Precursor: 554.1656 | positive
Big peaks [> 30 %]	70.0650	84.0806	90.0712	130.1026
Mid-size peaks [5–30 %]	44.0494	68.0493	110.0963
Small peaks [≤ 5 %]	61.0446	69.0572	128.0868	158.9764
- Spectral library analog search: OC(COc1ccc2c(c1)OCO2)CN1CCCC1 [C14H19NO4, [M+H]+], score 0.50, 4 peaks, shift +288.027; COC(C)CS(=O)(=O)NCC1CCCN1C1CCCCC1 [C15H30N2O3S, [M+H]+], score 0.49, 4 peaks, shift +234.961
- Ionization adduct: [M+H]+
- Give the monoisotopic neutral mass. 553.1587
- Formula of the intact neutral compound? C31H30Cl2FNO3
- Are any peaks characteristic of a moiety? 70.0650 = pyrrolinium (proline/pyrrolidine immonium)
- Can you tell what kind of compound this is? Phenylpropanoids and polyketides > Diarylheptanoids > Linear diarylheptanoids
- Does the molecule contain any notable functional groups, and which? carboxylic acid, tertiary amine, benzene ring, pyrrolidine, aryl chloride
- Inferred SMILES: O=C(O)c1ccc2c(c1)CCCC(c1ccc(Cl)cc1Cl)=C2c1ccc(OC2CCN(CCCF)C2)cc1
- Which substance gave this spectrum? Amcenestrant
- Instrument: Orbitrap ID-X
- Energy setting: NCE 60%
